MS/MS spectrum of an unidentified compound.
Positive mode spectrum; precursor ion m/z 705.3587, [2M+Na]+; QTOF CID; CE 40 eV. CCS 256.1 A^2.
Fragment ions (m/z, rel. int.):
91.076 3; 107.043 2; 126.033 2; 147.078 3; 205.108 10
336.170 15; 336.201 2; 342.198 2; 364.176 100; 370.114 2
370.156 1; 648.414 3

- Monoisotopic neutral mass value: 341.1852
- What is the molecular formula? C18H23N5O2
- Which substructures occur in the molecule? amide; benzene ring
- Annotated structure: O=C(Cn1nnnc1-c1ccccc1)NCC1CCOC2(CCC2)C1
